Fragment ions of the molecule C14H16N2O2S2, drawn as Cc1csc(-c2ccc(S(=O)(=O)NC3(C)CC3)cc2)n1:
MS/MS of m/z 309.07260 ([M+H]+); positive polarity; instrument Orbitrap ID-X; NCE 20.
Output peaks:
strong (over 30%): 309.07227 [C14H17N2O2S2+]
medium (5 to 30%): 175.04494 [C10H9NS+]
weak (up to 5%): 207.03465, 70.06490 [C4H8N+]
